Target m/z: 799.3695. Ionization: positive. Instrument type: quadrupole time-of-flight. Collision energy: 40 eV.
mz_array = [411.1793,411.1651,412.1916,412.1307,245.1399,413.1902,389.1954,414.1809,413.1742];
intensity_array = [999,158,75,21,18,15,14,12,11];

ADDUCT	[2M+Na]+
FORMULA	C23H24N4O2
SMILES	Cc1nc(-c2ccncc2)[nH]c(=O)c1CCC(=O)NC1Cc2ccccc2C1C
